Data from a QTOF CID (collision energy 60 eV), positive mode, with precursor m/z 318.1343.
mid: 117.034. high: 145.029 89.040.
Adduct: [M+H]+. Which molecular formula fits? C17H19NO5. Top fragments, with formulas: 145.029 C9H5O2+; 117.034 C8H5O+; 89.040 C7H5+. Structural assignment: O=C(O)CCN(C(=O)c1coc2ccccc12)C1CCOCC1. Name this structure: 3-[1-(1-benzofuran-3-yl)-N-(oxan-4-yl)formamido]propanoic acid.
